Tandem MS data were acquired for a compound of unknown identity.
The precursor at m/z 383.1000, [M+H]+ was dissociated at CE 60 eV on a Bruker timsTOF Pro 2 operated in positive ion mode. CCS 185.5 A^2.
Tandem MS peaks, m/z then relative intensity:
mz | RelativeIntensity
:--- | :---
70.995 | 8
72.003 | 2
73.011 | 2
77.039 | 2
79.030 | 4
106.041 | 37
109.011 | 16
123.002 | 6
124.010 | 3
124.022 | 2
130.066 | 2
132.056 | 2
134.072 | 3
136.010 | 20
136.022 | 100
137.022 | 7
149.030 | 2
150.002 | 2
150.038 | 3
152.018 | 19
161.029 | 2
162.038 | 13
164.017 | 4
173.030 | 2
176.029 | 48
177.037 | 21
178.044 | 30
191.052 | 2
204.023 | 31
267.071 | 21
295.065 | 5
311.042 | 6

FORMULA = C19H18N4OS2
GROUPS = amide; thioether; benzene ring; thiazole; pyrimidine
SMILES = Cc1nc(-c2ncccn2)sc1C(=O)N1CCC(C)Sc2ccccc21
